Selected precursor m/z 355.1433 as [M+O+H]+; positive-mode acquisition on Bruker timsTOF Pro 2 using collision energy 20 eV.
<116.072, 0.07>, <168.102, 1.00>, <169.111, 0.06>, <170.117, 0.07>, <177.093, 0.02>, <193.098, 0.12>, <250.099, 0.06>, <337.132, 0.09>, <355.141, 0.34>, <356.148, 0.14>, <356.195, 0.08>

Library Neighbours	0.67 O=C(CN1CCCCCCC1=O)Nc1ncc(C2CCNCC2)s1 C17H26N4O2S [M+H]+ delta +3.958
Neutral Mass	338.1397
Formula	C17H23ClN2O3
Name	methyl 2-(3-{[(2-chloro-4-methylphenyl)formamido]methyl}piperidin-1-yl)acetate
Smiles	COC(=O)CN1CCCC(CNC(=O)c2ccc(C)cc2Cl)C1
